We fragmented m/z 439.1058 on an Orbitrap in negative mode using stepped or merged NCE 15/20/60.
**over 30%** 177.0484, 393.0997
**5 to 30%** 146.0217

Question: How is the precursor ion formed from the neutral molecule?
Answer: [M+HCOO]-
Question: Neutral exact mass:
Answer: 394.1075
Question: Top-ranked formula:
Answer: C18H17F3N4OS
Question: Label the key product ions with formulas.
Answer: 393.0997 C18H16F3N4OS-; 146.0217 C6H3F3N-
Question: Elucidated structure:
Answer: Cc1nn(CCNC(=O)c2ccc(C(F)(F)F)nc2)c(C)c1-c1ccsc1
